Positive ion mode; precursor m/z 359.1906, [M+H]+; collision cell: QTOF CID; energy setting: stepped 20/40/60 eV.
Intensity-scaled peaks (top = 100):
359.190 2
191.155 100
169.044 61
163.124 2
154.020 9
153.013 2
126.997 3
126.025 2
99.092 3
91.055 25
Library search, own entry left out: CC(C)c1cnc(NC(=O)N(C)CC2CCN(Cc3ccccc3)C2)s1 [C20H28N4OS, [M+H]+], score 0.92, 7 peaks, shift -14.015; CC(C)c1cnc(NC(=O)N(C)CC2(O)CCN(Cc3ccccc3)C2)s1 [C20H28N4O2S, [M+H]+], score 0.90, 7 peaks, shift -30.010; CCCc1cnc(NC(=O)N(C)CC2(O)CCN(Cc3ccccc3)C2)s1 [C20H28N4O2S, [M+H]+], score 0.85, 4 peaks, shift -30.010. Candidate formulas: C19H26N4OS (+1.7 ppm), C17H31N2O2PS (-3.0 ppm), C20H27N2O2P (+6.4 ppm); 56 CHNOPSFCl formulas within 10 ppm. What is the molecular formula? C19H26N4OS. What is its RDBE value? 9. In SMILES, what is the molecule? CC(C)c1cnc(NC(=O)N2CCCN(Cc3ccccc3)CC2)s1.
